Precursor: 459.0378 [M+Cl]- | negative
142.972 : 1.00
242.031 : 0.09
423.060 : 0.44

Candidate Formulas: C19H21ClN2O3S2 (+0.4 ppm), C16H25Cl2F3OS2 (+1.9 ppm), C13H16F3N6O3PS (-2.4 ppm), C13H23ClFO10P (-4.1 ppm), C19H15ClF6O2 (+4.5 ppm); 153 CHNOPSFCl formulas within 5 ppm
Formula: C19H21ClN2O3S2
Fragments: 423.060 C19H20ClN2O3S2-
Smiles: CC(Sc1ccc(Cl)cc1)C(=O)Nc1ccc(S(=O)(=O)N2CCCC2)cc1
Name: 2-[(4-chlorophenyl)sulfanyl]-N-[4-(1-pyrrolidinylsulfonyl)phenyl]propanamide
Instrument: Orbitrap ID-X
Collision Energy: merged NCE 20/60
